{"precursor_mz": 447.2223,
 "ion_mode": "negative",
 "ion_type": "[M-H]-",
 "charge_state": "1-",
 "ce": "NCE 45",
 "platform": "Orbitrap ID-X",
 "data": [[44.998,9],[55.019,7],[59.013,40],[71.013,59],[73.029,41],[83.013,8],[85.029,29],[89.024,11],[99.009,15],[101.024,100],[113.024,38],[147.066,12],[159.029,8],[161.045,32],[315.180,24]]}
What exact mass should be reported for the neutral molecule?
448.2308
Formulas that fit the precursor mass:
C16H37ClN4O8 (-0.9 ppm), C21H36O10 (-2.8 ppm), C23H38F2O2S2 (+3.2 ppm), C23H30F6N2 (-3.9 ppm), C17H33ClN8O4 (-3.9 ppm); 72 CHNOPSFCl formulas within 5 ppm
Provide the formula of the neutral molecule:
C21H36O10
Do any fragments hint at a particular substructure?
113.024 = hexuronic-acid or hexose ring fragment; 59.013 = acetate or sugar cross-ring ion
Calculate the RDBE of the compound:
4
Which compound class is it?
Lipids and lipid-like molecules > Prenol lipids > Terpene glycosides
Notes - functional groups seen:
alcohol, glycoside
SMILES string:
CC1(C)C2CCC(COC3OC(COC4OCC(O)(CO)C4O)C(O)C(O)C3O)C1C2
